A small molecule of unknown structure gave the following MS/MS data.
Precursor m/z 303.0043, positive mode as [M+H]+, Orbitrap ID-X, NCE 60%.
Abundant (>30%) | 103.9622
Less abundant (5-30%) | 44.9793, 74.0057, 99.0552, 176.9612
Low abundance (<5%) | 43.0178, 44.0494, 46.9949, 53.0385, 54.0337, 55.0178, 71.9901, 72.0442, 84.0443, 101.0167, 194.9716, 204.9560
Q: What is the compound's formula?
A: C9H10N4O2S3
Q: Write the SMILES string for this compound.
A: CSc1nsc(SCC(=O)Nc2cc(C)on2)n1
